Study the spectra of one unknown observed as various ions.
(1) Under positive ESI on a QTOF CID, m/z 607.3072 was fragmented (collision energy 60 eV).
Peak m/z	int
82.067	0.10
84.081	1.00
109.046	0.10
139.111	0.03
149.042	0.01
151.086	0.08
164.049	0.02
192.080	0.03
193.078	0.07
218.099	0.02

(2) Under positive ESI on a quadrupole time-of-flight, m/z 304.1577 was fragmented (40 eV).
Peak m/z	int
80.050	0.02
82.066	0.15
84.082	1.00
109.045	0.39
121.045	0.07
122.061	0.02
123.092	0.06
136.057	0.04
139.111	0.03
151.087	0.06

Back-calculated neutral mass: 303.1500 from 607.3072 as [2M+H]+, 303.1504 from 304.1577 as [M+H]+.
Formula	C15H18FN5O
Fragments	from the [2M+H]+ precursor, 84.081 C5H10N+, 82.067 C5H8N+
Smiles	c1c(C(=O)NCc2ccccc2F)nnn1C1CCNCC1
